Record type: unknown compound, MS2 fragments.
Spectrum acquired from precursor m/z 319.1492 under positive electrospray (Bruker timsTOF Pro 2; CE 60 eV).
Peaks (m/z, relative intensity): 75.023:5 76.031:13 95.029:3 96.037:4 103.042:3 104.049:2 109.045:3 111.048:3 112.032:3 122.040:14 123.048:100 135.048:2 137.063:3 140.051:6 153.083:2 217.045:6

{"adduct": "[M+H]+", "formula": "C14H23FN2O3S", "smiles": "CNS(=O)(=O)c1ccc(NCC(OC)C(C)(C)C)c(F)c1"}
